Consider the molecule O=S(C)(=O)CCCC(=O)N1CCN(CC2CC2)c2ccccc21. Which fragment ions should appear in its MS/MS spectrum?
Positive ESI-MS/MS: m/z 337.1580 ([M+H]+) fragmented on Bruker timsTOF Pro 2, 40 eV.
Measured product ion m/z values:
- high: 189.1395 [C12H17N2+] 147.0923 [C9H11N2+] 135.0923 [C8H11N2+] 121.0323 [C4H9O2S+]
- mid: 203.1189 [C12H15N2O+] 188.1315 [C12H16N2+] 161.1078 [C10H13N2+] 149.0273 [C5H9O3S+] 134.0846 [C8H10N2+] 133.0767 [C8H9N2+]
- low: 132.0682 [C8H8N2+] 123.0279
Collision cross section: 172.2
